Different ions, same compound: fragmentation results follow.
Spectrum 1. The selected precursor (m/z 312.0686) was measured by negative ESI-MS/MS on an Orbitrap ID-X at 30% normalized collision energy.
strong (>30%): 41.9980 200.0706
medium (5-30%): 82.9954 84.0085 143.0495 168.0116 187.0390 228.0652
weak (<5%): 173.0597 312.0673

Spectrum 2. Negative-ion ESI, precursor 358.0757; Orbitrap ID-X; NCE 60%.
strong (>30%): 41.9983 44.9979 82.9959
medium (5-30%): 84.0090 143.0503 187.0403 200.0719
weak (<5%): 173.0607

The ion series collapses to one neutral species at 313.0759 from 312.0686 as [M-H]-; 313.0775 from 358.0757 as [M+HCOO]-.
Question: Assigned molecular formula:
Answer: C17H15NO3S
Question: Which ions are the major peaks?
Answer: from the [M-H]- precursor, 228.0652 C13H10NO3-; 200.0706 C12H10NO2-; 143.0495 C10H7O-; 82.9954 C4H3S-; 41.9980 CNO-
Question: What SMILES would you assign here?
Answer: O=C(NCC(O)c1ccc(-c2ccco2)cc1)c1cccs1
